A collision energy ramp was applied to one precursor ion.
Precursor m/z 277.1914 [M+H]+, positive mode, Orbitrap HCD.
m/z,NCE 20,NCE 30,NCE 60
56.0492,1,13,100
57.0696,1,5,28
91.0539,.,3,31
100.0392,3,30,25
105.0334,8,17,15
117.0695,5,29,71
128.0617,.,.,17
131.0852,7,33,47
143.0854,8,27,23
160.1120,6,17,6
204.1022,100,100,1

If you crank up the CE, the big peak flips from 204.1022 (C12H14NO2+) to 56.0492 (C3H6N+).
{"fragments": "204.1022 C12H14NO2+, 160.1120 C11H14N+, 143.0854 C11H11+, 131.0852 C10H11+, 128.0617 C10H8+, 117.0695 C9H9+, 100.0392 C4H6NO2+, 91.0539 C7H7+", "formula": "C16H24N2O2", "smiles": "CC(C)(C)OC(=O)N1CCC(N)(c2ccccc2)CC1"}
